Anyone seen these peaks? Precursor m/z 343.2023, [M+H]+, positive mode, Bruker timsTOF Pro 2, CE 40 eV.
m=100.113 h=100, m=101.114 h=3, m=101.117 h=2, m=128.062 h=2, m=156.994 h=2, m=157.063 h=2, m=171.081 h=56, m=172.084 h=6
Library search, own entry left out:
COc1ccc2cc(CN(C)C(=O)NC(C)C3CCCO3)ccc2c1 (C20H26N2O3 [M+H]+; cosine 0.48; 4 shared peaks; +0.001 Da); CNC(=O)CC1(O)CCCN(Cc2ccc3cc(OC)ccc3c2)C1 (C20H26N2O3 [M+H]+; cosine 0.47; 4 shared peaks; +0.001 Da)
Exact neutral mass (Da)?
342.1943
Which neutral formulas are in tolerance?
C20H26N2O3 (+2.0 ppm), C15H32FO5P (-6.2 ppm), C13H31N2O6P (+8.9 ppm), C17H27F5O (-9.3 ppm); 40 CHNOPSFCl formulas within 10 ppm
Which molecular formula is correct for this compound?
C20H26N2O3
Major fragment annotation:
171.081 C12H11O+; 100.113 C6H14N+
What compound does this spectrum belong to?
2-[2-(7-methoxynaphthalen-1-yl)acetamido]-2,4-dimethylpentanamide
Structure, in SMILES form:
COc1ccc2cccc(CC(=O)NC(C)(CC(C)C)C(N)=O)c2c1
